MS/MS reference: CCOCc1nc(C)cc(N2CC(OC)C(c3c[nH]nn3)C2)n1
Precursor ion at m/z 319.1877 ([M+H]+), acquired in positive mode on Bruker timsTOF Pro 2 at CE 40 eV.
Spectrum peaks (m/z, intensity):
Strong: 107.061 [C6H7N2+],135.070,146.072 [C8H8N3+],147.079,148.087 [C8H10N3+],172.083,173.095,180.113 [C9H14N3O+],186.096,187.098,213.113,245.139,319.188 [C15H23N6O2+] | Medium: 160.087 [C9H10N3+],167.093 [C7H11N4O+],214.120
Ion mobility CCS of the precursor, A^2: 181.5
